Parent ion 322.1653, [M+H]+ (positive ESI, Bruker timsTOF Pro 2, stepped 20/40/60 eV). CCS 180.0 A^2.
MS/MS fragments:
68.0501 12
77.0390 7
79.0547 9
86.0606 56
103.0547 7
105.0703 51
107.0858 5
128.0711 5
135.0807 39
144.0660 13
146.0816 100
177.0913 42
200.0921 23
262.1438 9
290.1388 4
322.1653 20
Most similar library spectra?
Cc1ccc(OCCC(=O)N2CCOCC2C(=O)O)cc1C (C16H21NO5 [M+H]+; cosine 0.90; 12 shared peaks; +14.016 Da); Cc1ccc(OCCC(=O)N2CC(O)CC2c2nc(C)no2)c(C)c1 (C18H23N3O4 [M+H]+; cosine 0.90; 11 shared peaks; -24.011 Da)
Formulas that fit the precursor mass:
C17H23NO5 (+1.2 ppm), C10H20F5N5O (-2.4 ppm), C13H19N7O3 (+9.6 ppm); 27 CHNOPSFCl formulas within 10 ppm
Neutral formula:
C17H23NO5
Fragmentation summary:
177.0913 C11H13O2+; 146.0816 C6H12NO3+; 135.0807 C9H11O+; 105.0703 C8H9+; 86.0606 C4H8NO+
Identify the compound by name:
methyl (2S,4R)-1-[3-(2,3-dimethylphenoxy)propanoyl]-4-hydroxypyrrolidine-2-carboxylate
Resolved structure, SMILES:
COC(=O)C1CC(O)CN1C(=O)CCOc1cccc(C)c1C
